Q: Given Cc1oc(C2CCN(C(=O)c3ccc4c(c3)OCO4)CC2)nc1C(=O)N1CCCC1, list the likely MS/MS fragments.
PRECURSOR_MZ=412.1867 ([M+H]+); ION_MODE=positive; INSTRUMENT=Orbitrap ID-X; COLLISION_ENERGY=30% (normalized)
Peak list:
- ABUNDANT (above 30% of base peak): 149.0230 [C8H5O3+]; 179.0620
- LESS ABUNDANT (5-30%): 316.1107; 412.1877 [C22H26N3O5+]
- LOW ABUNDANCE (below 5%): 110.0596
